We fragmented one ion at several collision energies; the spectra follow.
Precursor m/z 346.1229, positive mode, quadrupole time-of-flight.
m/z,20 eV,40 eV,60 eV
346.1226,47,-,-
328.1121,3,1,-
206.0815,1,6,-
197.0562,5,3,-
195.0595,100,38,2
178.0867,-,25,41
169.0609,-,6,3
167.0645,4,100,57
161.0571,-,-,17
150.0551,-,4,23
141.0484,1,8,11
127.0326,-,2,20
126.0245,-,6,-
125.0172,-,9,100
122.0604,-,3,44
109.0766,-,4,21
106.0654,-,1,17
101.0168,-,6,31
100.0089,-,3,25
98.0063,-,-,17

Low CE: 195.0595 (C9H11N2OS+) most intense. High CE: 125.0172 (C5H5N2S+) most intense.
Adduct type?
[M+H]+
Formula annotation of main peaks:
195.0595 C9H11N2OS+, 178.0867 C10H12NO2+, 167.0645 C8H11N2S+, 150.0551 C8H8NO2+, 141.0484 C6H9N2S+, 127.0326 C5H7N2S+, 125.0172 C5H5N2S+, 122.0604 C7H8NO+
Give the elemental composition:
C17H19N3O3S
Molecular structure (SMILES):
CC(Sc1nccn1C1CC1)C(=O)Nc1ccc2c(c1)OCCO2
